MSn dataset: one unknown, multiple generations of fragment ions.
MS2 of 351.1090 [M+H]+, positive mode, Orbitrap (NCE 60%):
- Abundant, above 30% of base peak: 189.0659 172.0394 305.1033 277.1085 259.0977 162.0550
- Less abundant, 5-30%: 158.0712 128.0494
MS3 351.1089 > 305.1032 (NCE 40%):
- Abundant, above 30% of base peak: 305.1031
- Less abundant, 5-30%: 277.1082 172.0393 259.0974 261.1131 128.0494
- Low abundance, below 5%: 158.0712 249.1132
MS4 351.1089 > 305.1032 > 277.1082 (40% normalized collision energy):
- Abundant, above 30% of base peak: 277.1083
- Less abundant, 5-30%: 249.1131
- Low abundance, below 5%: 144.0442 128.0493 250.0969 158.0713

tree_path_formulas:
C18H15N4O4+ -(CH2O2)-> C17H13N4O2+ -(CO)-> C16H13N4O+
formula	C18H14N4O4
smiles	c1ccc(Nc2nccc(Nc3cccc(C(=O)O)c3)n2)cc1C(=O)O
